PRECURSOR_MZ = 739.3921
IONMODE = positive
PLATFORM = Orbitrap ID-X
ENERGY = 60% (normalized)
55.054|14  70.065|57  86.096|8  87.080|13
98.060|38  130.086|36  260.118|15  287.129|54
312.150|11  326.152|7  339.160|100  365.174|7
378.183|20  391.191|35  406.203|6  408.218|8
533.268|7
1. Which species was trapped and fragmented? [M+H]+
2. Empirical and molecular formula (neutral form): C40H50N8O6
3. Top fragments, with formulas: 339.160 C22H19N4+; 287.129 C18H15N4+; 70.065 C4H8N+
4. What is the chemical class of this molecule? Amino acids, peptides, and analogues
5. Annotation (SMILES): COC(=O)NC(C(=O)N1CCCC1c1ncc(-c2ccc(-c3ccc(-c4cnc(C5CCCN5C(=O)C(NC(=O)OC)C(C)C)[nH]4)cc3)cc2)[nH]1)C(C)C
6. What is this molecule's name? Daclatasvir
